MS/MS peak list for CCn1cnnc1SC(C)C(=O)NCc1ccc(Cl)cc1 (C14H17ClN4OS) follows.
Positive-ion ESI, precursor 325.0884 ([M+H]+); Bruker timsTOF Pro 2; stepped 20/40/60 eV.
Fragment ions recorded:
mass/charge	89.0388	99.0001	102.0124	103.0545	125.0156	128.0256	130.0434	156.0595	184.0544	325.0888
Intensity	5	3	4	2	61	7	4	38	100	15
Collision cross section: 177.1
